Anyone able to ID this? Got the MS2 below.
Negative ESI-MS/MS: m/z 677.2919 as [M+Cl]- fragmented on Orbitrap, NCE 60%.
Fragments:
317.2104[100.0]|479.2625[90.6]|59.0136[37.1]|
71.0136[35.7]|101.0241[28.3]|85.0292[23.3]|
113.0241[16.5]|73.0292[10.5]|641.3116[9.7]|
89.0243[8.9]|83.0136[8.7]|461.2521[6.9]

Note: [M+Cl]- assumed; M = 677.2919 - 34.9694 = 642.3225 Da.
Of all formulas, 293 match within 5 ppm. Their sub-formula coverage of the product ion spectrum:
C24H42F4N10O6 0.0 ppm, 100%
C28H46N6O11 +0.1 ppm, 100%
C34H52F2O5S2 +0.1 ppm, 100%
C36H50O8S -0.2 ppm, 100%
C32H50O13 -4.1 ppm, 100%
Rather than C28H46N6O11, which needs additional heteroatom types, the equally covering C32H50O13 is selected (-4.1 ppm, RDBE 8).
Peak-by-peak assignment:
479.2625 C26H39O8-, loss of C6H11ClO5
317.2104 C20H29O3-, loss of C12H21ClO10
113.0241 C5H5O3-, loss of C27H45ClO10; hexuronic-acid or hexose ring fragment
101.0241 C4H5O3-, loss of C28H45ClO10
85.0292 C4H5O2-, loss of C28H45ClO11
71.0136 C3H3O2-, loss of C29H47ClO11
59.0136 C2H3O2-, loss of C30H47ClO11; acetate or sugar cross-ring ion
Everything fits Steviolbioside, C32H50O13, SMILES C=C1CC23CCC4C(C)(C(=O)O)CCCC4(C)C2CCC1(OC1OC(CO)C(O)C(O)C1OC1OC(CO)C(O)C(O)C1O)C3.
